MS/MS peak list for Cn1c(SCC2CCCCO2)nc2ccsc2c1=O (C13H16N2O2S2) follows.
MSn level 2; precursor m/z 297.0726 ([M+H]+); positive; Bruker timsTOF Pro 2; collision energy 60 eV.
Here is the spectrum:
77.039	15
79.055	29	C6H7+
81.070	17	C6H9+
93.045	13
95.991	33
111.002	15
165.013	100	C7H5N2OS+
167.958	28	C6H2NOS2+
Collision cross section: 161.6
